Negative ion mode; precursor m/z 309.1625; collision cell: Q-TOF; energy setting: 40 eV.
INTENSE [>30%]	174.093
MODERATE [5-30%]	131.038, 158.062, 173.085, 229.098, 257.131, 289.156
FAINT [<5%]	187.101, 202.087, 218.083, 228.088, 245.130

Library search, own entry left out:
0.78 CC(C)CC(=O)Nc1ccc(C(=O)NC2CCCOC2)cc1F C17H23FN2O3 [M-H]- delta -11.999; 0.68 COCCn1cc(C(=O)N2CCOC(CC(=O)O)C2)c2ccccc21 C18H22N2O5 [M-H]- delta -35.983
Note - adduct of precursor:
[M-H]-
Monoisotopic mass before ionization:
310.1693
Suggest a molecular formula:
C16H23FN2O3
Formula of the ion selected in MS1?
C16H22FN2O3-
Rings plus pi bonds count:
6
Which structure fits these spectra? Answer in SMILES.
CCN(CCO)C(=O)c1ccc(NC(=O)CC(C)C)c(F)c1
